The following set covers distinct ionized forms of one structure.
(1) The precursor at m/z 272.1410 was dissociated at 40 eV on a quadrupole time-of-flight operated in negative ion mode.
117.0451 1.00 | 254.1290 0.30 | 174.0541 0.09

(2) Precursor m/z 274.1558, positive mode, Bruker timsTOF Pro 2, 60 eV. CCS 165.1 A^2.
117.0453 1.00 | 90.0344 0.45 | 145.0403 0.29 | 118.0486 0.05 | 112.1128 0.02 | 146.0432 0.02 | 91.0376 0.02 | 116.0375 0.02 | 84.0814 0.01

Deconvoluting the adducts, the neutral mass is 273.1483 from 272.1410 as [M-H]-; 273.1485 from 274.1558 as [M+H]+.
1. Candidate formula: C15H19N3O2
2. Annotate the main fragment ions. from the [M+H]+ precursor, 145.0403 C8H5N2O+, 117.0453 C7H5N2+, 90.0344 C6H4N+
3. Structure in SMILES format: CCC1(O)CCCN(C(=O)c2cc3cccnc3[nH]2)C1
